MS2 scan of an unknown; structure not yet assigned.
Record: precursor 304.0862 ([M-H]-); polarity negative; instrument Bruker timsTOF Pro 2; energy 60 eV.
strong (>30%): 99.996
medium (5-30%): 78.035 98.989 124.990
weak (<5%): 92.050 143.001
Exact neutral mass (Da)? 305.0931
Based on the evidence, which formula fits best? C15H16ClN3O2
Annotated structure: O=C(NC1CCCOC1c1ccncc1)c1cc(Cl)c[nH]1
